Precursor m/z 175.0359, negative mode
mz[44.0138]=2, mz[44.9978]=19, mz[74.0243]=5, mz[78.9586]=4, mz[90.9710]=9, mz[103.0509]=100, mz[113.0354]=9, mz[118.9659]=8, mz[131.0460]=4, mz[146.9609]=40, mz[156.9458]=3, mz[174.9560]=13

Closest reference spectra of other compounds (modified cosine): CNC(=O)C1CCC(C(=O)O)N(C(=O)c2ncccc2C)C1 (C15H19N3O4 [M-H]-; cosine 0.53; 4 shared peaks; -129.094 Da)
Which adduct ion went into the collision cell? [M-H]-
Formula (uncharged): C5H8N2O5
Main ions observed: 131.0460 C4H7N2O3-; 113.0354 C4H5N2O2-; 103.0509 C3H7N2O2-; 74.0243 C2H4NO2-; 44.9978 CHO2-
Compound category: Organic acids and derivatives > Carboxylic acids and derivatives > Amino acids, peptides, and analogues
Compound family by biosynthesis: Amino acids and Peptides / Small peptides / Aminoacids
Annotation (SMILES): NC(CNC(=O)C(=O)O)C(=O)O
Record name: Dencichin
Which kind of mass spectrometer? Orbitrap ID-X
Collision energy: stepped or merged NCE 15/20/60
